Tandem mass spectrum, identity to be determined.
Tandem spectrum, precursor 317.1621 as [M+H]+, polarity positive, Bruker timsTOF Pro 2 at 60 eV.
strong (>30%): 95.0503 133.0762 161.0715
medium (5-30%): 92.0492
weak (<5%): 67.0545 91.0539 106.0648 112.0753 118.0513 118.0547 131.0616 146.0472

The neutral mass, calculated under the [M+H]+ assumption, is 317.1621 - 1.0073 = 316.1548 Da.
Of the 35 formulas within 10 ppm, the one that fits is C16H20N4O3 (+4.1 ppm, RDBE 9).
Fragment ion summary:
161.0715 C9H9N2O+, loss of C7H12N2O2
133.0762 C8H9N2+, loss of C8H12N2O3
131.0616 C8H7N2+, loss of C8H14N2O3
118.0547 C7H6N2+, loss of C9H15N2O3
95.0503 C6H7O+, loss of C10H14N4O2
92.0492 C6H6N+, loss of C10H15N3O3
Fragment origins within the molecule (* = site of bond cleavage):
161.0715 *Cn1c(=O)n(C)c2ccccc21
95.0503 *C(=O)C1CCCC1*
With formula C16H20N4O3, the structure that explains the spectrum is Cn1c(=O)n(CC(=O)NC2CCCC2C(N)=O)c2ccccc21.
